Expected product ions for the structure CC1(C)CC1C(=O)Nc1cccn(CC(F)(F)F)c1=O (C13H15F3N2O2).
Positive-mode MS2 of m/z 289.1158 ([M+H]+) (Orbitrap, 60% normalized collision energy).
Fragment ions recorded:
strong (>30%): 41.0384 69.0695 97.0644
medium (5-30%): 43.0177 55.0176 67.0538 79.0538 110.0208
